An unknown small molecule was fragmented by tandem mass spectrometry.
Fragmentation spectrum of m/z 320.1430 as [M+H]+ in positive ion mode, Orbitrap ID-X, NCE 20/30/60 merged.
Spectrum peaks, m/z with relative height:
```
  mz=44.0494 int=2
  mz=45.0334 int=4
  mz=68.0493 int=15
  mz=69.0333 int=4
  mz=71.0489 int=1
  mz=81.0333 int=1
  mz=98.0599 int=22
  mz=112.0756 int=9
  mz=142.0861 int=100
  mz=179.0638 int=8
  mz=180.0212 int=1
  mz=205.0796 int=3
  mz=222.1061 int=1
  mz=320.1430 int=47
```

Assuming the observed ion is [M+H]+, M is 320.1430 - 1.0073 = 319.1357 Da.
Even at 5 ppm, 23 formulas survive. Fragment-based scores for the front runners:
C16H21N3O2S +0.9 ppm, 99%
C15H23ClFNO3 +2.1 ppm, 99%
C13H22FN3O3S -2.7 ppm, 98%
Tie-break: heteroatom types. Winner C16H21N3O2S (+0.9 ppm, RDBE 8); runner-up C15H23ClFNO3 needs more element kinds.
Here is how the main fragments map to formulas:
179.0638 C9H11N2S+, loss of C7H11NO2
142.0861 C7H12NO2+, loss of C9H10N2S
112.0756 C6H10NO+, loss of C10H12N2OS
98.0599 C5H8NO+, loss of C11H14N2OS
68.0493 C4H6N+, loss of C12H16N2O2S
Parts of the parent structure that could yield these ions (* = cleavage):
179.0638 *n1nc(C)c(-c2cccs2)c1C
142.0861 *CCNC(=O)C1CCOC1
Identified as O=C(NCCn1nc(C)c(-c2cccs2)c1C)C1CCOC1 (molecular formula C16H21N3O2S).
